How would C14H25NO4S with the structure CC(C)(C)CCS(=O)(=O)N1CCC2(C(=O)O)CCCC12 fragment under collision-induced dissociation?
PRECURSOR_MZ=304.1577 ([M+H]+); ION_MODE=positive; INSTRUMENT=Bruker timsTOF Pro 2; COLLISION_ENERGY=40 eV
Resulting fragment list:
mz = 110.0969 138.0914 127.0631 82.0650 156.1025 258.1530 108.0813 126.0556 81.0704
rel_int = 1.00 0.09 0.08 0.07 0.07 0.04 0.03 0.03 0.02
